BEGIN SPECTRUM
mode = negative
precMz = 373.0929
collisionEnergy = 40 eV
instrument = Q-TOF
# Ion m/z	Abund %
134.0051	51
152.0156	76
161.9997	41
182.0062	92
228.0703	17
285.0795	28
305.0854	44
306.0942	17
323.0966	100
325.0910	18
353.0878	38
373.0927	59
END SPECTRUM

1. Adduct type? [M-H]-
2. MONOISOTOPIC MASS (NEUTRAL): 374.0991
3. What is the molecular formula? C18H13F3N4O2
4. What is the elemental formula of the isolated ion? C18H12F3N4O2-
5. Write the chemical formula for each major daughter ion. 323.0966 C17H12FN4O2-, 182.0062 C8H2F2NO2-, 161.9997 C8HFNO2-, 152.0156 C7H3FNO2-, 134.0051 C7HFNO-
6. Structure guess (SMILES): O=C(Nc1cc(F)cc(OC(F)F)c1)c1cccc(Nc2ncccn2)c1
